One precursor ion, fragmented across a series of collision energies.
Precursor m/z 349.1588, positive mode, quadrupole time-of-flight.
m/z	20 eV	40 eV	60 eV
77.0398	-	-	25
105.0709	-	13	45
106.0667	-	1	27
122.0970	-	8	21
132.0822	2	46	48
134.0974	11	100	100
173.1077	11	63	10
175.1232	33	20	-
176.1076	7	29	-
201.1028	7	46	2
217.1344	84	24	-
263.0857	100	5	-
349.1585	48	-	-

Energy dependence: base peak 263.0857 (C13H15N2O2S+) at low CE -> 134.0974 (C9H12N+) at high CE.
Adduct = [M+H]+
Fragments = 263.0857 C13H15N2O2S+, 217.1344 C13H17N2O+, 201.1028 C12H13N2O+, 176.1076 C11H14NO+, 175.1232 C11H15N2+, 173.1077 C11H13N2+, 134.0974 C9H12N+, 132.0822 C9H10N+
Formula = C18H24N2O3S
Smiles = Cc1cccc(N(CCC#N)C(=O)CS(=O)(=O)C2CCCC2)c1C
